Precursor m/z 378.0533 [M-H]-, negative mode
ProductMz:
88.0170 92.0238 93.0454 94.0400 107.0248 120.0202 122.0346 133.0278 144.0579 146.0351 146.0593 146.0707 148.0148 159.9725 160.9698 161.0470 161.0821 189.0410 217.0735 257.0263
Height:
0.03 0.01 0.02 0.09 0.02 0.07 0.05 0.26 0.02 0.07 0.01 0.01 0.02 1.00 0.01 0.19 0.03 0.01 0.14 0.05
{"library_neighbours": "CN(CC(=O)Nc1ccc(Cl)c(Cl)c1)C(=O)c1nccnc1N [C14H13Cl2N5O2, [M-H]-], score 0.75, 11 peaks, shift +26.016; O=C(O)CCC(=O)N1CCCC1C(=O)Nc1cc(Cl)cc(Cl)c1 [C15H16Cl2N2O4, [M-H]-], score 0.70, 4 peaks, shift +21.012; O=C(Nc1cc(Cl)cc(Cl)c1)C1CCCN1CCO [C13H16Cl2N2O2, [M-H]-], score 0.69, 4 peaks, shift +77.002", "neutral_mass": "379.0603", "formula": "C16H15Cl2N5O2", "groups": "amide; benzene ring; pyrrolidine; aryl chloride", "smiles": "Nc1nccnc1C(=O)N1CCCC1C(=O)Nc1cc(Cl)cc(Cl)c1", "instrument": "Bruker timsTOF Pro 2", "collision_energy": "60 eV", "ccs": "197.0"}
